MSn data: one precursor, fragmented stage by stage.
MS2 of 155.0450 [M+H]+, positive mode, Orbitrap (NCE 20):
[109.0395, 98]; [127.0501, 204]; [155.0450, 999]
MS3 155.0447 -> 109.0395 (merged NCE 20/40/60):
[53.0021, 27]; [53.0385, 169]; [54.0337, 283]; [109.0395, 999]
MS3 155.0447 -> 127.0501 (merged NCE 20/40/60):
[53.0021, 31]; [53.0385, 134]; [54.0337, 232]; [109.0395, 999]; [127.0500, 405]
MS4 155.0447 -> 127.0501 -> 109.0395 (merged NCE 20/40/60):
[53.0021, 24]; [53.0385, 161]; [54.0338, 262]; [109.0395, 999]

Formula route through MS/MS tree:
C6H7N2O3+ -(CH2O2)-> C5H5N2O+
C6H7N2O3+ -(CO)-> C5H7N2O2+ -(H2O)-> C5H5N2O+
formula: C6H6N2O3
smiles: Cc1cc(=O)c(C(=O)O)n[nH]1
